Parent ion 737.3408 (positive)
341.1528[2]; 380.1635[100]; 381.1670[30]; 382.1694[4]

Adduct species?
[2M+Na]+
What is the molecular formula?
C21H24FNO3
Identify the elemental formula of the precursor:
C42H48F2N2NaO6+
For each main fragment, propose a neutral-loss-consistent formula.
380.1635 C21H24FNNaO3+
Structure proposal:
C(=O)(C(C)Cc1ccccc1F)N(Cc1ccc(O)c(OC)c1)C1CC1
Which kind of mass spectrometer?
Bruker timsTOF Pro 2
Collision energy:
20/40/60 eV combined
Collision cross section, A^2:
256.6
